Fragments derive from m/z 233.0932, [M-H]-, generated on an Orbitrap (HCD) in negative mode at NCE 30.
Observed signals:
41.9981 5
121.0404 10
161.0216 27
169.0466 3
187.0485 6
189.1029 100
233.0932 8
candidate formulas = C12H14N2O3 (+0.1 ppm), C10H16F2N2S (+1.1 ppm), C6H15N6O2P (+4.6 ppm), C9H15FN2O4 (-4.7 ppm); 5 CHNOPSFCl formulas within 5 ppm
formula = C12H14N2O3
diagnostic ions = 41.9981 = cyanate
groups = carboxylic acid, amide, pyridine, piperidine
smiles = C1C(C(=O)O)CCCN1C(=O)c1ccccn1
